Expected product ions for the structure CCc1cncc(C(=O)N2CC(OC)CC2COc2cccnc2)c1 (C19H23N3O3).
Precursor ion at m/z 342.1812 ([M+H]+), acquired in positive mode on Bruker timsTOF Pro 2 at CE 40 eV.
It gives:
peak_list = [(106.065,0.16,"C7H8N+"),(120.082,0.02,"C8H10N+"),(134.061,0.48,"C8H8NO+"),(147.093,0.04,"C9H11N2+"),(175.087,0.03,"C10H11N2O+"),(247.145,1.00,"C14H19N2O2+")]
Collision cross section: 188.1
